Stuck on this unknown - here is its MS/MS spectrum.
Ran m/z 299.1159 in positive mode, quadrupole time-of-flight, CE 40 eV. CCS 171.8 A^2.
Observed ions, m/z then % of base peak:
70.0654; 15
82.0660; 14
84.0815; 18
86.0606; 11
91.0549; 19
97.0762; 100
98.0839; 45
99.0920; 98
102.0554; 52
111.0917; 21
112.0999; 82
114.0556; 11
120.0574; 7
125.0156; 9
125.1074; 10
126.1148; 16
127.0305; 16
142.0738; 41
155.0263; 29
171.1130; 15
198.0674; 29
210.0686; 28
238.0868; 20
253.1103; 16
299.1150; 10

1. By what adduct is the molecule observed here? [M+H]+
2. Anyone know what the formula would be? C14H19ClN2O3
3. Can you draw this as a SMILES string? OC(=O)CN1CCN(CCOc2ccc(Cl)cc2)CC1
4. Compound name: 2-{4-[2-(4-chlorophenoxy)ethyl]piperazin-1-yl}acetic acid
